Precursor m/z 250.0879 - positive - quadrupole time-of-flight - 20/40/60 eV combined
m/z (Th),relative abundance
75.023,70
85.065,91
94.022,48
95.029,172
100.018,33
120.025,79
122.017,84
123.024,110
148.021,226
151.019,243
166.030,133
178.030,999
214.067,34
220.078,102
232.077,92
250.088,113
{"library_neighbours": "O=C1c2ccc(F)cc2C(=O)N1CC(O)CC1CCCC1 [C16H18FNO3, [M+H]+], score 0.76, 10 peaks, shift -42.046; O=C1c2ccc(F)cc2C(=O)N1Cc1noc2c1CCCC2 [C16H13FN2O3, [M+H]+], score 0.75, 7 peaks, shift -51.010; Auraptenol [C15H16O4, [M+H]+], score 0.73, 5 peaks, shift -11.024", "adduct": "[M+H]+", "candidate_formulas": "C13H12FNO3 (+2.0 ppm), C8H16ClN5S (-3.5 ppm), C16H11NO2 (+6.6 ppm), C7H14F3NO5 (-7.2 ppm), C11H9F2N5 (-7.9 ppm); 19 CHNOPSFCl formulas within 10 ppm", "formula": "C13H12FNO3", "fragments": "178.030 C9H5FNO2+; 151.019 C8H4FO2+; 148.021 C8H3FNO+", "smiles": "O=C1c2ccc(F)cc2C(=O)N1CC1CCOC1"}
